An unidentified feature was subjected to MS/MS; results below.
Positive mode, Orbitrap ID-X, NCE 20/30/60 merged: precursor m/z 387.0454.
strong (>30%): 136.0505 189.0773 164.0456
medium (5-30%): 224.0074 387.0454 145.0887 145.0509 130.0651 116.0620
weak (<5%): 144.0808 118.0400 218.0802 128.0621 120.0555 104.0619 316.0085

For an [M+H]+ ion, the uncharged species has mass 387.0454 - 1.0073 = 386.0381 Da.
The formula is C17H15BrN4O2 (+0.7 ppm, RDBE 12).
Assigned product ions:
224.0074 C10H11BrN+, loss of C7H5N3O2
218.0802 C10H10N4O2+, loss of C7H6Br
189.0773 C9H9N4O+, loss of C8H7BrO
145.0887 C10H11N+, loss of C7H5BrN3O2
145.0509 C7H5N4+, loss of C10H11BrO2
144.0808 C10H10N+, loss of C7H6BrN3O2
130.0651 C9H8N+, loss of C8H8BrN3O2
118.0400 C6H4N3+, loss of C11H12BrNO2
116.0620 C9H8+, loss of C8H8BrN4O2
Possible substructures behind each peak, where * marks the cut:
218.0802 *CN(CCO*)C(=O)c1ccc2[nH]cnc2n1
118.0400 *c1ccc2[nH]cnc2n1
Output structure O=C(c1ccc2[nH]cnc2n1)N1CCOC(c2ccc(Br)cc2)C1, formula C17H15BrN4O2.
